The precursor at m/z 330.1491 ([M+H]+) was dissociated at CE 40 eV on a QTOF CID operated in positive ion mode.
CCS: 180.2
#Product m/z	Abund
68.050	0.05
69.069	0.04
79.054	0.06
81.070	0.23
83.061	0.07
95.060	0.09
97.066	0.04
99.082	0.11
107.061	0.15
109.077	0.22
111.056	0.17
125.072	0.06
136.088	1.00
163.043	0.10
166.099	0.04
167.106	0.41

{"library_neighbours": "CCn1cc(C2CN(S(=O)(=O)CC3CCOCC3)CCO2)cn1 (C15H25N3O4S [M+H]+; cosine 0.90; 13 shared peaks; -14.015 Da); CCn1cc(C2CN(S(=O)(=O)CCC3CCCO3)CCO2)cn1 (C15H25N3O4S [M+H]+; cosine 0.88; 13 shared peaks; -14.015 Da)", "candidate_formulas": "C14H20F5NO2 (+1.2 ppm), C14H23N3O4S (+2.7 ppm), C13H26Cl2FN3O (-5.7 ppm), C13H26F2NO2PS (+8.6 ppm); 47 CHNOPSFCl formulas within 10 ppm", "formula": "C14H23N3O4S", "precursor_ion": "C14H24N3O4S+", "smiles": "C1COC(c2cnn(C)c2)CN1S(=O)(=O)CC1CCOCC1"}
